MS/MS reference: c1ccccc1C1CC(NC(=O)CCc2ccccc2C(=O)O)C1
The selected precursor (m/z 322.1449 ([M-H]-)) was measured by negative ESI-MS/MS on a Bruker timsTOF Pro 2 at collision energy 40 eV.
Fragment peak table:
103.0544 [12] [C8H7-]
131.0500 [34] [C9H7O-]
147.0814 [17]
148.0779 [10] [C9H10NO-]
174.0926 [100] [C11H12NO-]
Collision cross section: 181.9
